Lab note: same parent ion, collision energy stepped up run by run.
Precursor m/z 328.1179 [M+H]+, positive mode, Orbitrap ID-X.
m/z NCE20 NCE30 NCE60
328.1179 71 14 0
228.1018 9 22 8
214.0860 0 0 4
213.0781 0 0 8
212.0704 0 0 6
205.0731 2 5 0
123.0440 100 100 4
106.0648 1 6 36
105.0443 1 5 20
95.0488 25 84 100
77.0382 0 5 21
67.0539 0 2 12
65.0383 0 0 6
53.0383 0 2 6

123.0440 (C7H7O2+) rules the low-energy spectrum, and 95.0488 (C6H7O+) rules the high-energy one.
Fragments: 228.1018 C14H14NO2+, 123.0440 C7H7O2+, 106.0648 C7H8N+, 95.0488 C6H7O+, 77.0382 C6H5+, 67.0539 C5H7+
Formula: C18H17NO5
Class: Diphenylethers
Smiles: COc1ccccc1Oc1ccc(N2CC(C(=O)O)CC2=O)cc1
